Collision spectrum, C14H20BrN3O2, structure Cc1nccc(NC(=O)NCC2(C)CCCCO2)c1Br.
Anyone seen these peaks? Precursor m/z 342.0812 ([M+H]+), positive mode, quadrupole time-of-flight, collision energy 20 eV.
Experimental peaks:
strong (>30%): 342.082 [C14H21BrN3O2+] 186.987 [C6H8BrN2+]
medium (5-30%): 212.966 [C7H6BrN2O+] 130.123 [C7H16NO+]
CCS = 169.2
